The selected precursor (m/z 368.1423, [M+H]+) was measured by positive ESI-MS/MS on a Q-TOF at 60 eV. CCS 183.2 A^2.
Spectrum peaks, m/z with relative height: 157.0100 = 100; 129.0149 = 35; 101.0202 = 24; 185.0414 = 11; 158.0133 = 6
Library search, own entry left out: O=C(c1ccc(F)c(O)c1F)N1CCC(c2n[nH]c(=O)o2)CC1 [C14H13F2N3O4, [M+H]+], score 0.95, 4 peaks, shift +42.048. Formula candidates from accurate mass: C12H17N9O5 (-0.7 ppm), C17H19F2N3O4 (+1.8 ppm), C11H21F4N3O6 (-4.4 ppm), C17H22ClF4NO (+6.6 ppm), C15H27FNO4PS (-8.8 ppm); 88 CHNOPSFCl formulas within 10 ppm. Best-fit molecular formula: C17H19F2N3O4. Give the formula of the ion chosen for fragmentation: C17H20F2N3O4+. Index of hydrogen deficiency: 9. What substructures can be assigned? amide; methoxy; benzene ring; pyrrolidine; aryl fluoride. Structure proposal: CCOc1ccc(F)c(C(=O)N2CC(OC)CC2c2nnc(C)o2)c1F. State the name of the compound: 2-[(2R,4S)-1-(3-ethoxy-2,6-difluorobenzoyl)-4-methoxypyrrolidin-2-yl]-5-methyl-1,3,4-oxadiazole.
